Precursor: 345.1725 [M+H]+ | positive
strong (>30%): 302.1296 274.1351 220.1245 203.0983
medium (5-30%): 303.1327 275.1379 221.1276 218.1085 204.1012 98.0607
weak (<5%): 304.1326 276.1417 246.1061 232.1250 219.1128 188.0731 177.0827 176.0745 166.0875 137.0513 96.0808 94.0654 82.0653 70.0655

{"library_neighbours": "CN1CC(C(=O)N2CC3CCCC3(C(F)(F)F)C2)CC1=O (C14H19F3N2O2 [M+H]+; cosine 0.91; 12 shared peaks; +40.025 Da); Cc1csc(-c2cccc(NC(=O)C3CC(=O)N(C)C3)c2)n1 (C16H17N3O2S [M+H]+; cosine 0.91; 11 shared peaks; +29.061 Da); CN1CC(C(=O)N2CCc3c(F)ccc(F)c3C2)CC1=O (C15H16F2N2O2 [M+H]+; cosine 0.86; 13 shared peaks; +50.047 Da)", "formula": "C18H21FN4O2", "fragments": "302.1296 C16H17FN3O2+; 274.1351 C15H17FN3O+; 220.1245 C12H15FN3+; 218.1085 C12H13FN3+; 203.0983 C12H12FN2+; 137.0513 C7H6FN2+; 98.0607 C5H8NO+; 82.0653 C5H8N+", "groups": "amide; lactam; benzene ring; piperidine; imidazole; aryl fluoride", "smiles": "CN1CC(C(=O)N2CCC(c3nc4c(F)cccc4[nH]3)CC2)CC1=O", "instrument": "Bruker timsTOF Pro 2", "collision_energy": "40 eV", "ccs": "175.8"}
